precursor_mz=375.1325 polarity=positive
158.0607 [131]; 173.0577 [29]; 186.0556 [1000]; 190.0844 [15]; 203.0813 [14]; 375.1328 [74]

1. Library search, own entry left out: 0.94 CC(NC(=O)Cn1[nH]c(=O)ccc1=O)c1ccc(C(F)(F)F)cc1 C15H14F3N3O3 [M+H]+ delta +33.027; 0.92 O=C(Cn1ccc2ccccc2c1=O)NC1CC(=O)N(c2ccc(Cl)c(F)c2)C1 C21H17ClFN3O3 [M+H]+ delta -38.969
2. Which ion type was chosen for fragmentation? [M+H]+
3. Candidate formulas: C20H17F3N2O2 (+2.7 ppm), C9H24Cl2N10S (-8.3 ppm), C20H23ClN2OS (+8.7 ppm); 116 CHNOPSFCl formulas within 10 ppm
4. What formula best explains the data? C20H17F3N2O2
5. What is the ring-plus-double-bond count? 12
6. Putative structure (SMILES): O=C(Cc1cc2ccccc2[nH]c1=O)NC(CC(F)(F)F)c1ccccc1
7. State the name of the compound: 2-(2-oxo-1,2-dihydroquinolin-3-yl)-N-(3,3,3-trifluoro-1-phenylpropyl)acetamide
8. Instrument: Bruker timsTOF Pro 2
9. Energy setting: 20 eV
10. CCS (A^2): 186.8
